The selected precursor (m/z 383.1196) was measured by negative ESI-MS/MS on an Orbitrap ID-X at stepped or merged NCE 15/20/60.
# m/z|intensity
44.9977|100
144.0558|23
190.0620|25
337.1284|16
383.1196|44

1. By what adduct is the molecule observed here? [M+Cl]-
2. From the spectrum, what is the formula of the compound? C18H24N2O3S
3. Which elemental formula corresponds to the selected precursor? C18H24ClN2O3S-
4. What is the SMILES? O=C(NCCCc1ccccc1)NCC(OCCO)c1cccs1
